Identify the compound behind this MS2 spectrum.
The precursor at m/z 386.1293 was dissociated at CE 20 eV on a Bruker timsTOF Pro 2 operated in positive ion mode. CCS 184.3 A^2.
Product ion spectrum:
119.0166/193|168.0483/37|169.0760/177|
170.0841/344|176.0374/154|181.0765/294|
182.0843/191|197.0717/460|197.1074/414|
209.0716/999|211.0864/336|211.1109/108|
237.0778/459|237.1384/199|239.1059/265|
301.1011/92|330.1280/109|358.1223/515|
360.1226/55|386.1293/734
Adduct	[M+H]+
Formula	C18H19N5O3S
Smiles	Cc1c(C(=O)N(C)C2CCS(=O)(=O)C2)nnn1-c1cccc2cccnc12
